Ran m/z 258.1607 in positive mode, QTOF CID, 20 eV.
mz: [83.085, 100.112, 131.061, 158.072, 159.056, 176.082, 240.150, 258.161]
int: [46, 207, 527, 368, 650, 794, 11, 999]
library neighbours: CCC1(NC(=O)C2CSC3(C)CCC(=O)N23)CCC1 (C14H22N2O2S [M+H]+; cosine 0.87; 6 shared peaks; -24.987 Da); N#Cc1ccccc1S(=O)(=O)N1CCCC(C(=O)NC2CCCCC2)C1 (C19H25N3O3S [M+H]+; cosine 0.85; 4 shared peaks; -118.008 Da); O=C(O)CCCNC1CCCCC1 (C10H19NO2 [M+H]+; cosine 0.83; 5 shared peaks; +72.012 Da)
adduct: [M+H]+
candidate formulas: C7H21ClFN7 (+1.3 ppm), C15H19N3O (+2.4 ppm), C9H21F2N3O3 (-6.5 ppm); 8 CHNOPSFCl formulas within 10 ppm
formula: C15H19N3O
fragments: 176.082 C9H10N3O+, 159.056 C9H7N2O+, 158.072 C9H8N3+, 131.061 C8H7N2+, 100.112 C6H14N+, 83.085 C6H11+
smiles: c12ccccc1c(CC(=O)NC1CCCCC1)n[nH]2
